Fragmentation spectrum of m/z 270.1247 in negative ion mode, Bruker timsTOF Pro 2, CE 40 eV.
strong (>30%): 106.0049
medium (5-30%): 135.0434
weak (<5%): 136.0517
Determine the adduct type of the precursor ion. [M-H]-
Candidate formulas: C15H17N3O2 (-0.4 ppm), C12H21ClF3N (+1.9 ppm), C10H20F3N3S (-3.8 ppm), C10H17F4N3O (+4.4 ppm), C11H13N9 (+9.5 ppm); 20 CHNOPSFCl formulas within 10 ppm
Identify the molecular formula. C15H17N3O2
Formula, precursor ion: C15H16N3O2-
What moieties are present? methoxy; nitrile; benzene ring
Predicted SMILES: c1(NCCc2ccc(OC)cc2)oc(CC)nc1C#N
